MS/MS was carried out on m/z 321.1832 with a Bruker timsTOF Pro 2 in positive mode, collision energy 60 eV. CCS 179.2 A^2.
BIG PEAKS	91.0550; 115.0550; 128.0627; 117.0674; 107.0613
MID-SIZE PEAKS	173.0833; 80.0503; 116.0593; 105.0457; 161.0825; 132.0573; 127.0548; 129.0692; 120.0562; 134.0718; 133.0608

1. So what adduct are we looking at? [M+H]+
2. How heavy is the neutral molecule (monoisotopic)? 320.1749
3. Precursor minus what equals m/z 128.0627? C8H13N6
4. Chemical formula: C18H20N6
5. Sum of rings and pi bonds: 12
6. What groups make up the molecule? aniline nitrogen, benzene ring, piperidine, pyrimidine
7. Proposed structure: c1ccc(C2CCCN(c3ncnc4c3nnn4C3CC3)C2)cc1
